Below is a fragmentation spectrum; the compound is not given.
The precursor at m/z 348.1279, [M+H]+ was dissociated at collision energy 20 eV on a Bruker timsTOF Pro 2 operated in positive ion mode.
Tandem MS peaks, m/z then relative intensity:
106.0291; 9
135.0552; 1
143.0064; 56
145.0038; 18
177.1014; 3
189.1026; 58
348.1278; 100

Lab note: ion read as [M+H]+, so M = 348.1279 - 1.0073 = 347.1206 Da.
Formula: C18H19ClFN3O, +1.6 ppm, RDBE 10 (one of 68 candidates at 10 ppm).
With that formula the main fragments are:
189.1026 C11H13N2O+, loss of C7H7ClFN
143.0064 C7H5ClF+, loss of C11H15N3O
106.0291 C6H4NO+, loss of C12H16ClFN2
The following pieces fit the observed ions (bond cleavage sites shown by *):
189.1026 *C1CCN(C(=O)c2ccncc2)CC1
143.0064 *Cc1ccc(Cl)c(F)c1
106.0291 *C(=O)c1ccncc1
It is N-[(4-chloro-3-fluorophenyl)methyl]-1-(pyridine-4-carbonyl)piperidin-4-amine, C18H19ClFN3O; SMILES string O=C(c1ccncc1)N1CCC(NCc2ccc(Cl)c(F)c2)CC1.
